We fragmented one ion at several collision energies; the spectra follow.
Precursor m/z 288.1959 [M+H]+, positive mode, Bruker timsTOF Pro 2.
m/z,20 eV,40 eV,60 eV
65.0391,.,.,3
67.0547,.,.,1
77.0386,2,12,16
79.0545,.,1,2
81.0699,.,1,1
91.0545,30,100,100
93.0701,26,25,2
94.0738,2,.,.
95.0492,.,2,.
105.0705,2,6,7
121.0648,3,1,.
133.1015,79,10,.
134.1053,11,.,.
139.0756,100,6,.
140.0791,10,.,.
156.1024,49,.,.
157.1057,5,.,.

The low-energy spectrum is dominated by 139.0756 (C8H11O2+), the high-energy spectrum by 91.0545 (C7H7+).
Question: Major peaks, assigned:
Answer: 156.1024 C8H14NO2+, 139.0756 C8H11O2+, 133.1015 C10H13+, 93.0701 C7H9+, 91.0545 C7H7+, 77.0386 C6H5+
Question: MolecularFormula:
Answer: C18H25NO2
Question: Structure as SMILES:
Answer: CCC(C)(NC(=O)C1CC12CCOCC2)c1ccccc1
